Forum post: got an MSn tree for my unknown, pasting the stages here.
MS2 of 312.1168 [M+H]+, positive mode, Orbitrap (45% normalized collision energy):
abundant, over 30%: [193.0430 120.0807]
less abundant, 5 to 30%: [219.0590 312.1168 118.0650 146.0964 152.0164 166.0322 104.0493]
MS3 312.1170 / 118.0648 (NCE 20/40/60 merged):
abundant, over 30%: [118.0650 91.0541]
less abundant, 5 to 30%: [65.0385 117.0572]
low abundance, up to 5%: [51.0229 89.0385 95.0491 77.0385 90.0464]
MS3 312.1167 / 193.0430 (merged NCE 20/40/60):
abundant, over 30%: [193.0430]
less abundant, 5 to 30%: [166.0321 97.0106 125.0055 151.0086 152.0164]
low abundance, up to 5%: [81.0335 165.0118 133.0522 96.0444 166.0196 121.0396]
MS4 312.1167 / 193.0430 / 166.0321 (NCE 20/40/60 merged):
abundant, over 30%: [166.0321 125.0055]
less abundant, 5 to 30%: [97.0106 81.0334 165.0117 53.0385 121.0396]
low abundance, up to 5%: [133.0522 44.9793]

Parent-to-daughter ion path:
C17H18N3OS+, minus C9H10N2OS gives C8H8N+
C17H18N3OS+, minus C8H9N gives C9H9N2OS+, minus CHN gives C8H8NOS+
formula	C17H17N3OS
smiles	Oc1ccc2nc(N3CCN(c4ccccc4)CC3)sc2c1
